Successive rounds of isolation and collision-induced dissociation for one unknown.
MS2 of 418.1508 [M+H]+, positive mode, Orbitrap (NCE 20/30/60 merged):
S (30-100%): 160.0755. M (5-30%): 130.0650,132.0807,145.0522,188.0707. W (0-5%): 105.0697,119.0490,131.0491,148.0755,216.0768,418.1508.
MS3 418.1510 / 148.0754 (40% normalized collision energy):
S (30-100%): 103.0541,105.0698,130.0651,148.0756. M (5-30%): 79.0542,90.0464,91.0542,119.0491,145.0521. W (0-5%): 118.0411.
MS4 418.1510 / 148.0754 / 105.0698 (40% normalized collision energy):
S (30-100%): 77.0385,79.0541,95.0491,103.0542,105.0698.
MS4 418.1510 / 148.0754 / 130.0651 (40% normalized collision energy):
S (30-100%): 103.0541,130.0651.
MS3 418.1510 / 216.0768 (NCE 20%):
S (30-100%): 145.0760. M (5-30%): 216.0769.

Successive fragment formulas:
C22H20N5O4+, minus C13H10N4O3 gives C9H10NO+, minus CHNO gives C8H9+
C22H20N5O4+, minus C13H10N4O3 gives C9H10NO+, minus H2O gives C9H8N+
C22H20N5O4+, minus C11H10N2O2 gives C11H10N3O2+
Predicted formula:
C22H19N5O4
Elucidated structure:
CC1(c2cccc(-c3noc(CN4CCc5ccccc5C4=O)n3)c2)NC(=O)NC1=O
